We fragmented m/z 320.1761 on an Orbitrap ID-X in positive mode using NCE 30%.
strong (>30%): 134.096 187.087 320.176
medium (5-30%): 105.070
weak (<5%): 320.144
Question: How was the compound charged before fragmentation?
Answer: [M+H]+
Question: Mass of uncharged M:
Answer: 319.1685
Question: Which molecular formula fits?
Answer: C20H21N3O
Question: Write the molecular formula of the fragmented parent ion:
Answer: C20H22N3O+
Question: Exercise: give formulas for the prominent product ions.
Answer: 187.087 C11H11N2O+, 134.096 C9H12N+, 105.070 C8H9+
Question: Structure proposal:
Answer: Cn1c(C2CC(=O)N(CCc3ccccc3)C2)nc2ccccc21
